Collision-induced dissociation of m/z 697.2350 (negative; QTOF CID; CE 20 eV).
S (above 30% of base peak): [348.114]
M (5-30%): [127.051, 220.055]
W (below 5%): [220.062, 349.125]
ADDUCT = [2M-H]-
NEUTRAL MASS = 349.1209
FORMULA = C15H19N5O3S
PRECURSOR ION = C30H37N10O6S2-
GROUPS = amide, methoxy, urea, benzene ring
SMILES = CCNC(=O)CNC(=O)Nc1nnc(Cc2cccc(OC)c2)s1
